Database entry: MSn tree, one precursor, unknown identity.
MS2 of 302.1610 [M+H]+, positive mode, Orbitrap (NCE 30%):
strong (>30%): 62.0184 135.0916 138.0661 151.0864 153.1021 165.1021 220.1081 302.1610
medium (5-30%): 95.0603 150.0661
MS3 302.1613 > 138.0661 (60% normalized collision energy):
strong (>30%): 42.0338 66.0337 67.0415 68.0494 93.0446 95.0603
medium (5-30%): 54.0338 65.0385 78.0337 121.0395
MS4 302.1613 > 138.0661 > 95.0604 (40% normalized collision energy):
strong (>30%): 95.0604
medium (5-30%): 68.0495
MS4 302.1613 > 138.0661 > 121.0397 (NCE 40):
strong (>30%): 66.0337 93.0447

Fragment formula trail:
C15H20N5O2+ -(C9H12N2O)-> C6H8N3O+ -(CHNO)-> C5H7N2+
C15H20N5O2+ -(C9H12N2O)-> C6H8N3O+ -(H3N)-> C6H5N2O+
FORMULA: C15H19N5O2
SMILES: Cc1nnccc1C(=O)NCC1(c2cnn(C)c2)CCCO1
